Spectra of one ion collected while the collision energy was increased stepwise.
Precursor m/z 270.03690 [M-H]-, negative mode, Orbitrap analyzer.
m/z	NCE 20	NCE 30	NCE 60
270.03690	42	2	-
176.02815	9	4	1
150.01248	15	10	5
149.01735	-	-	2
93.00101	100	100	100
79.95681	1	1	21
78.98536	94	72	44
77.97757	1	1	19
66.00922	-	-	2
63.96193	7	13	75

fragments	150.01248 C6H4N3S-, 93.00101 C2H5O2S-, 78.98536 CH3O2S-, 77.97757 CH2O2S-, 63.96193 O2S-
formula	C10H13N3O2S2
smiles	CC(CS(C)(=O)=O)Nc1ncnc2ccsc12
